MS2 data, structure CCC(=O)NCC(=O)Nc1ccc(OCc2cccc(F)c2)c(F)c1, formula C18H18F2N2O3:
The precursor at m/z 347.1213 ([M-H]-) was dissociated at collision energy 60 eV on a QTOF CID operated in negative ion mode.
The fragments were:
BIG PEAKS (> 30 %): 76.0202 / 104.0147 [C6H2NO-] / 125.0283 [C6H4FNO-] / 152.0155 [C7H3FNO2-]. MID-SIZE PEAKS (5–30 %): 96.0260 [C5H3FN-] / 124.0203 [C6H3FNO-]. SMALL PEAKS (≤ 5 %): 138.0368.
